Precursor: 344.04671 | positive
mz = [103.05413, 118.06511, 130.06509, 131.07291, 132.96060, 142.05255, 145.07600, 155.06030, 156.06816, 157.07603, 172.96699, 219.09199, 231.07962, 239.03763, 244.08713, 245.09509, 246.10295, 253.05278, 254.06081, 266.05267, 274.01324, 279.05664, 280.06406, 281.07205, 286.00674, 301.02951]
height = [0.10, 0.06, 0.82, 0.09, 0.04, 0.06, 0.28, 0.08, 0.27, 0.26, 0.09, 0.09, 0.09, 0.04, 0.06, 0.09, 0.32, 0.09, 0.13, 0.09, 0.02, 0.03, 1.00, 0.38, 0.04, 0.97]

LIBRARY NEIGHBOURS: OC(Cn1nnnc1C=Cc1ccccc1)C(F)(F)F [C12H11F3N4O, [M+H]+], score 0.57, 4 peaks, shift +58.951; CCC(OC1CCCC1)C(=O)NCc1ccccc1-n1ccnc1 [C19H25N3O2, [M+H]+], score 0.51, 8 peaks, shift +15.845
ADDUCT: [M+H]+
NEUTRAL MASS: 343.0392
FORMULA: C16H11Cl2N5
SMILES: Cc1ccc2[nH]cc(-c3nnnn3-c3ccc(Cl)c(Cl)c3)c2c1
INSTRUMENT: Orbitrap ID-X
COLLISION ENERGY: 60% (normalized)
